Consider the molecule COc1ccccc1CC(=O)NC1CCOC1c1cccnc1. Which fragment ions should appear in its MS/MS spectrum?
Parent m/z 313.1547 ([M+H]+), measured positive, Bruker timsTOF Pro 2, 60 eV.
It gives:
# over 30%
91.054
# 5 to 30%
148.076, 135.093, 131.050, 130.066, 121.065, 120.081, 118.065, 110.060, 108.045, 103.055, 94.066, 93.070, 93.057, 80.050, 79.042, 77.039, 65.039
# up to 5%
133.053, 117.058
Collision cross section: 170.6
